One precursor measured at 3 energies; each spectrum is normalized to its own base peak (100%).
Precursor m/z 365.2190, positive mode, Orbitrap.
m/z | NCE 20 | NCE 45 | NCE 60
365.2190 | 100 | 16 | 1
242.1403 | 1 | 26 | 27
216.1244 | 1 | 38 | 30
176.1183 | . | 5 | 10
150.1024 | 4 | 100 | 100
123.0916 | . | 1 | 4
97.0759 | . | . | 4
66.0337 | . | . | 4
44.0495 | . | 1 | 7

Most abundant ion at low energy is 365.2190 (C19H25N8+); at high energy it is 150.1024 (C8H12N3+).
ADDUCT: [M+H]+
FRAGMENTS: 242.1403 C13H16N5+; 216.1244 C11H14N5+; 176.1183 C10H14N3+; 150.1024 C8H12N3+
FORMULA: C19H24N8
SMILES: Cc1cc(C)n(-c2cc(N3CCN(c4ncnc(C)c4C)CC3)ncn2)n1
